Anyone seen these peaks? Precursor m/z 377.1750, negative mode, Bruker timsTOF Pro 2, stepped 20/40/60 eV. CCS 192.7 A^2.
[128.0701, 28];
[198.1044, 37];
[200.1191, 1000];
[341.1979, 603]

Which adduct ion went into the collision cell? [M+Cl]-
Possible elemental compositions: C19H26N4O2 (+0.1 ppm), C16H32F2O3S (+4.6 ppm), C17H31N2O3P (-4.8 ppm); 32 CHNOPSFCl formulas within 10 ppm
Q: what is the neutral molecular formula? C19H26N4O2
Fragmentation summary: 341.1979 C19H25N4O2-; 200.1191 C12H14N3-; 198.1044 C12H12N3-
What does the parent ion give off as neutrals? ClH (hydrogen chloride) to 341.1979
Can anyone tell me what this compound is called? 3-[4-(1H-1,3-benzodiazol-2-yl)piperidin-1-yl]-1-(morpholin-4-yl)propan-1-one
Best-matching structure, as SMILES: O=C(CCN1CCC(c2nc3ccccc3[nH]2)CC1)N1CCOCC1
